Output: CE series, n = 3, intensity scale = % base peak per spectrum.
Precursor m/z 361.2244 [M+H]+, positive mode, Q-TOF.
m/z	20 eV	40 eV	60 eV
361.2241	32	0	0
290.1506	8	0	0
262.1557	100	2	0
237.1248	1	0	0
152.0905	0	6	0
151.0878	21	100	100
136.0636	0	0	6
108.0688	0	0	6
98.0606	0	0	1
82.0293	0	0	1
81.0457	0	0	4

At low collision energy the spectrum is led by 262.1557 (C14H20N3O2+); at high energy, 151.0878 (C8H11N2O+) takes over.
Q: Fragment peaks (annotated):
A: 262.1557 C14H20N3O2+; 151.0878 C8H11N2O+
Q: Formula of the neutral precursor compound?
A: C19H28N4O3
Q: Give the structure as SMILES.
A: CC(C)c1cc(C(=O)N2C(C(=O)N3CCCC3)CC3OCCC32)n(C)n1
